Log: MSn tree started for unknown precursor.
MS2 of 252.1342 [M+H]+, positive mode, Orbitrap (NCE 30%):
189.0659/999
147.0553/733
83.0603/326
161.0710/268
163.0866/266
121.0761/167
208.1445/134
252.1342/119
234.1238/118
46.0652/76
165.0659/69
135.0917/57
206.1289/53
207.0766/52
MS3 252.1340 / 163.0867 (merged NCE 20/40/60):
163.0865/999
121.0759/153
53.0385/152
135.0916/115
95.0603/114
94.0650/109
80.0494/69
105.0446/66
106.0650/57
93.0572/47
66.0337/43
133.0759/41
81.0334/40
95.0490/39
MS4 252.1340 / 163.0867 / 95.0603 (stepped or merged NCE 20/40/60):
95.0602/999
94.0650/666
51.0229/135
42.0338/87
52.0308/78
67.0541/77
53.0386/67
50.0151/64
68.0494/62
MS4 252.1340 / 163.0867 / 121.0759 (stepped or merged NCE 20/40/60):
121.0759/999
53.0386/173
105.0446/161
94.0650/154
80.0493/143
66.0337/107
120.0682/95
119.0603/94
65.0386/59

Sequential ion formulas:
C12H18N3O3+, minus C3H7NO2 gives C9H11N2O+, minus C4H4O gives C5H7N2+
C12H18N3O3+, minus C3H7NO2 gives C9H11N2O+, minus C2H2O gives C7H9N2+
1. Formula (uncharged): C12H17N3O3
2. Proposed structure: CCN1C(=O)CCC(C(=O)O)C1c1ccnn1C
